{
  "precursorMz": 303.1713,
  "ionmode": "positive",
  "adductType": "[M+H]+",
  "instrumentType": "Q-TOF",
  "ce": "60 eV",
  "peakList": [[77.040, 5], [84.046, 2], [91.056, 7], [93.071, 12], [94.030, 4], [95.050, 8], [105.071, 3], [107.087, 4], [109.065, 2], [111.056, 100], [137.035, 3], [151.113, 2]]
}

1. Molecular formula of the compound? C17H22N2O3
2. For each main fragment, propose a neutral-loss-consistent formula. 111.056 C5H7N2O+, 107.087 C8H11+, 105.071 C8H9+, 95.050 C6H7O+, 94.030 C5H4NO+, 93.071 C7H9+, 91.056 C7H7+, 77.040 C6H5+
3. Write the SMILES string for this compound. O=C(CC12CC3CC(CC(O)(C3)C1)C2)Nc1cnccc1O
